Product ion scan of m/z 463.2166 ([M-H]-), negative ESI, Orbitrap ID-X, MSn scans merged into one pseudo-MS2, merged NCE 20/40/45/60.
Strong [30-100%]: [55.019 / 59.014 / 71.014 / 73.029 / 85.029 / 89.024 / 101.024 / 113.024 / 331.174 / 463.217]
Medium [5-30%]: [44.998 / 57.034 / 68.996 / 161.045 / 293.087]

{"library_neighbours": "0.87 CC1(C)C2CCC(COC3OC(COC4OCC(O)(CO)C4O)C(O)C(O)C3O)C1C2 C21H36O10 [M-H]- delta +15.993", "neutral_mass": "464.2258", "formula": "C21H36O11", "fragments": "331.174 C16H27O7-, 113.024 C5H5O3-, 101.024 C4H5O3-, 89.024 C3H5O3-, 85.029 C4H5O2-, 71.014 C3H3O2-, 59.014 C2H3O2-, 55.019 C3H3O-", "diagnostic_ions": "113.024 = hexuronic-acid or hexose ring fragment; 59.014 = acetate or sugar cross-ring ion", "smiles": "CC12CCC(C(OC3OC(COC4OCC(O)(CO)C4O)C(O)C(O)C3O)C1)C(C)(C)O2"}
